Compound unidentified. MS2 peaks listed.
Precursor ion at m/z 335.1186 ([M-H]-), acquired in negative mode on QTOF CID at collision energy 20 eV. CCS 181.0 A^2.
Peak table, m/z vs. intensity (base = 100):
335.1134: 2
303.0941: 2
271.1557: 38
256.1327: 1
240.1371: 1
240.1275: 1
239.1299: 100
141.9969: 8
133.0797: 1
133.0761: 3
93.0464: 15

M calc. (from [M-H]-): 335.1186 + 1.0073 = 336.1259 Da
Mass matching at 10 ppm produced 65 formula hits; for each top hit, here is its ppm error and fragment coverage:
C15H20N4O3S +0.8 ppm, 100%
C12H21FN4O4S -2.6 ppm, 100%
C9H21N8O2PS +3.9 ppm, 99%
C13H25N2O4PS -4.1 ppm, 100%
C14H25ClN2O3S -4.7 ppm, 100%
Coverage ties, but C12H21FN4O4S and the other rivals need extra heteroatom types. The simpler C15H20N4O3S is right (+0.8 ppm; RDBE 8).
Diagnostic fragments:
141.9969 C5H4NO2S-, loss of C10H15N3O
93.0464 C5H5N2-, loss of C10H14N2O3S
Cleaved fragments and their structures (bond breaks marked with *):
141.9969 *S(=O)(=O)c1ccccn1
93.0464 *c1nc(C)c(C)[nH]1
Structure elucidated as COC1CC(c2nc(C)c(C)[nH]2)N(S(=O)(=O)c2ccccn2)C1; its formula is C15H20N4O3S.
